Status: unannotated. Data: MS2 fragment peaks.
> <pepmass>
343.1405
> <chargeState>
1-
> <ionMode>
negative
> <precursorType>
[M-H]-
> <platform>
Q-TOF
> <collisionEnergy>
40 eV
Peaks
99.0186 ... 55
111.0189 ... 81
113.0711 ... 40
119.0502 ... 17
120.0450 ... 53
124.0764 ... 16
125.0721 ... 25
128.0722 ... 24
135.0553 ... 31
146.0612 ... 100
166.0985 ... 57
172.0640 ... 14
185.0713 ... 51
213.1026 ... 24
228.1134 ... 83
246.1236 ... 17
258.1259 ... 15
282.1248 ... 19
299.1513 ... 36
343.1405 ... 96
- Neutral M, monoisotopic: 344.1485
- Which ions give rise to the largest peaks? 166.0985 C8H12N3O-; 146.0612 C9H8NO-; 120.0450 C7H6NO-; 111.0189 C4H3N2O2-; 99.0186 C3H3N2O2-
- To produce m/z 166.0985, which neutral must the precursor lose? C9H7NO3
- Candidate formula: C17H20N4O4
- Calc. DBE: 10
- Structural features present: amide, benzene ring, pyrrolidine
- Structure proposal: CC1(C(=O)NCCc2nc(=O)o[nH]2)CCCN1C(=O)c1ccccc1
